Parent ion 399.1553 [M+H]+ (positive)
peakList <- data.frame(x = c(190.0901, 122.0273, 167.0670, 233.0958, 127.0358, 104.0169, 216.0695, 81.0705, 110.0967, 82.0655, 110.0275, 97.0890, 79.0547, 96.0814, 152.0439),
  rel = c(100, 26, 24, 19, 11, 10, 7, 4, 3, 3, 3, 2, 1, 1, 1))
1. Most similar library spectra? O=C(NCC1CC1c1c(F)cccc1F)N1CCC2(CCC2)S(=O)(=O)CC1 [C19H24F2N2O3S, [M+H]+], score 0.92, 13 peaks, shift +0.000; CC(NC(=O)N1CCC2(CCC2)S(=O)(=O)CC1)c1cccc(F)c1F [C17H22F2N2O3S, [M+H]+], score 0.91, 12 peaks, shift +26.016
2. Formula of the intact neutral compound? C19H24F2N2O3S
3. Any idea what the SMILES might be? O=C(NC1CCCc2c(F)cc(F)cc21)N1CCC2(CCC2)S(=O)(=O)CC1
4. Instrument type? Bruker timsTOF Pro 2
5. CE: stepped 20/40/60 eV
6. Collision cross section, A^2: 187.7
